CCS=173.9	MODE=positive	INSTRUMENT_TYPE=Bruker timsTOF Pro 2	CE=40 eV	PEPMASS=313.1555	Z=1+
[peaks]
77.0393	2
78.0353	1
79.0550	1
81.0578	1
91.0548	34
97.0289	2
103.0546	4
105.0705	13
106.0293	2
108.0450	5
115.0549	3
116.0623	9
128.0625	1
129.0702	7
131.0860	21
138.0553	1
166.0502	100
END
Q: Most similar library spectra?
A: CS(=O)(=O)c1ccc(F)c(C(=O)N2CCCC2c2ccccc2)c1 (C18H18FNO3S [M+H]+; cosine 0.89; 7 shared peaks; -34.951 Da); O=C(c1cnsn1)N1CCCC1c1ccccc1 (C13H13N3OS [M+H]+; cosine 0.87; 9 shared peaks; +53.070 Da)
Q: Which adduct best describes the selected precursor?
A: [M+H]+
Q: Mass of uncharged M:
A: 312.1474
Q: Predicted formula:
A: C18H20N2O3
Q: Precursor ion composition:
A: C18H21N2O3+
Q: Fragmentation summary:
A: 166.0502 C8H8NO3+, 131.0860 C10H11+, 116.0623 C9H8+, 105.0705 C8H9+, 91.0548 C7H7+
Q: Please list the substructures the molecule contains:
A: ester; amide; methoxy; benzene ring
Q: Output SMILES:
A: COC(=O)c1ccc(C(=O)NC2CCC2c2ccccc2)n1C
